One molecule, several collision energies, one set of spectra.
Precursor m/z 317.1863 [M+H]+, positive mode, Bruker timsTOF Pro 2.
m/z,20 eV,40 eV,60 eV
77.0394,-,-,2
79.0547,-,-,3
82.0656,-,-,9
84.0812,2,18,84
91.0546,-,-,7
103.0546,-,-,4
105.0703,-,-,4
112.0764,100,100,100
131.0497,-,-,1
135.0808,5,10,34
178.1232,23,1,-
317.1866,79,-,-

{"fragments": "178.1232 C11H16NO+; 135.0808 C9H11O+; 112.0764 C6H10NO+; 84.0812 C5H10N+", "formula": "C18H24N2O3", "smiles": "COc1ccc2c(c1)N(C(=O)C1CCCC(=O)N1C)CCCC2"}
